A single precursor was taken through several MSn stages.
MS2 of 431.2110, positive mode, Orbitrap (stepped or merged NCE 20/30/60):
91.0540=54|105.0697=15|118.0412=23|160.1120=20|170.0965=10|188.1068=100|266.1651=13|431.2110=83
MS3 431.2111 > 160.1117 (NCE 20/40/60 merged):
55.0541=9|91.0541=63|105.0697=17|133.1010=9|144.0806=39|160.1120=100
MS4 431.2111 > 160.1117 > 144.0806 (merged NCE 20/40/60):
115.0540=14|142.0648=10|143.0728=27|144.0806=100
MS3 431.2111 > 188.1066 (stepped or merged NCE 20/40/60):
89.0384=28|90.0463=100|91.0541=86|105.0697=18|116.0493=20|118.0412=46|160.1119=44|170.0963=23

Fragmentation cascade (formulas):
C22H31N4O3S+ -(C11H17N3O3S)-> C11H14N+ -(CH4)-> C10H10N+
C22H31N4O3S+ -(C10H17N3O2S)-> C12H14NO+
{"adduct": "[M+H]+", "formula": "C22H30N4O3S", "name": "N-(CYCLOPROPYLMETHYL)-4-{[3,5-DIMETHYL-4-(PIPERIDINE-1-SULFONYL)-1H-PYRAZOL-1-YL]METHYL}BENZAMIDE", "smiles": "S(=O)(=O)(c1c(C)nn(Cc2ccc(C(=O)NCC3CC3)cc2)c1C)N1CCCCC1"}
